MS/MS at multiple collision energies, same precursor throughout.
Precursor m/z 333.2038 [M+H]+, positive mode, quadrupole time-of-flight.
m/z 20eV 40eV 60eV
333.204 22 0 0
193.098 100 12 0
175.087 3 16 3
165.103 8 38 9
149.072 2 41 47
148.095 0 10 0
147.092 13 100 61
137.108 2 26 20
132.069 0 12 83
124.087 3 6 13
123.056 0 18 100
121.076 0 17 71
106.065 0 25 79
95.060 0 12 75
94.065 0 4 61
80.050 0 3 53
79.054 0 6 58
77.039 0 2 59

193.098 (C10H13N2O2+) is most intense at low collision energy but is overtaken by 123.056 (C6H7N2O+) at high collision energy.
- Interpreted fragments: 193.098 C10H13N2O2+, 175.087 C10H11N2O+, 165.103 C9H13N2O+, 149.072 C8H9N2O+, 147.092 C9H11N2+, 137.108 C8H13N2+, 132.069 C8H8N2+, 124.087 C6H10N3+
- Which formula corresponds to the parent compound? C16H24N6O2
- Putative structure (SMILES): CCc1nc(C(C)NC(=O)c2cn(C)nc2C2CCOCC2)n[nH]1
